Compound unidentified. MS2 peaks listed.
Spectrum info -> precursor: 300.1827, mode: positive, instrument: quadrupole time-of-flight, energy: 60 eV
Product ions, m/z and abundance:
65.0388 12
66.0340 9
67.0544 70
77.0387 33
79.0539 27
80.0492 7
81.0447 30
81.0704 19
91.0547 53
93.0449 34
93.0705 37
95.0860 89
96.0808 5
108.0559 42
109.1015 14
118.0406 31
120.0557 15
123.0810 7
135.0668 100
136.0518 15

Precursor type [M+H]+; M(neutral) = 300.1827 - 1.0073 = 299.1754 Da.
Q: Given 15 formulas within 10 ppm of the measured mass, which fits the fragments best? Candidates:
C13H22FN5O2 -1.1 ppm, 95%
C16H21N5O +2.7 ppm, 100%
C14H26N3O2P -2.8 ppm, 95%
On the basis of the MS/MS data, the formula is C16H21N5O (+2.7 ppm; 9 rings and double bonds).
Fragment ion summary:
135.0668 C6H7N4+, loss of C10H15NO
118.0406 C6H4N3+, loss of C10H18N2O
108.0559 C5H6N3+, loss of C11H16N2O
95.0860 C7H11+, loss of C9H11N5O
93.0705 C7H9+, loss of C9H13N5O
93.0449 C5H5N2+, loss of C11H17N3O
91.0547 C7H7+, loss of C9H15N5O
77.0387 C6H5+, loss of C10H17N5O
67.0544 C5H7+, loss of C11H15N5O
Record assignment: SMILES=Cc1cncnc1-c1noc(C2CNCC23CCCCC3)n1; formula=C16H21N5O
